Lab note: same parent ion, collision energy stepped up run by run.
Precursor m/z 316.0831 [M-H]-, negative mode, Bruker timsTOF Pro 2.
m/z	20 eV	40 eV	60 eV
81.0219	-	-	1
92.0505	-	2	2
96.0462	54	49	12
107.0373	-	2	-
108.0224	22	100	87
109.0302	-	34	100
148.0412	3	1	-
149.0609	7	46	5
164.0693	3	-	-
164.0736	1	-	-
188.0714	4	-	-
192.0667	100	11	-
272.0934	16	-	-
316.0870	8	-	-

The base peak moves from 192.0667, C10H10NO3-, at the lowest energy to 109.0302, C6H5O2-, at the highest.
formula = C16H15NO6
smiles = CC1Oc2ccccc2OC1C(=O)NCc1ccc(C(=O)O)o1
